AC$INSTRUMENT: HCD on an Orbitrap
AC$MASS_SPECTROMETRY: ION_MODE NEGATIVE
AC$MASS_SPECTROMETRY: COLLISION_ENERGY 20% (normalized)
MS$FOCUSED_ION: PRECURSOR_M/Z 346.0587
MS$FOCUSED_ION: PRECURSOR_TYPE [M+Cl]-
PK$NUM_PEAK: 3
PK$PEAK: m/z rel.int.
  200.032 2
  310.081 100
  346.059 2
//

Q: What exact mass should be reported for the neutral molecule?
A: 311.0882
Q: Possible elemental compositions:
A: C17H14FN3S (+0.2 ppm), C16H16ClF2NO (+1.4 ppm), C7H12F3N9S (+1.5 ppm), C12H17F3NO3P (-1.7 ppm), C14H12F3N3O2 (+3.7 ppm); 23 CHNOPSFCl formulas within 5 ppm
Q: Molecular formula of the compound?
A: C14H12F3N3O2
Q: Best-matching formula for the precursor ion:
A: C14H12ClF3N3O2-
Q: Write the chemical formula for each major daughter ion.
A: 310.081 C14H11F3N3O2-
Q: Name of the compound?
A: 2-METHOXY-N-{[4-(TRIFLUOROMETHYL)PHENYL]METHYL}PYRIMIDINE-5-CARBOXAMIDE
Q: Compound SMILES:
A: n1cc(C(=O)NCc2ccc(C(F)(F)F)cc2)cnc1OC
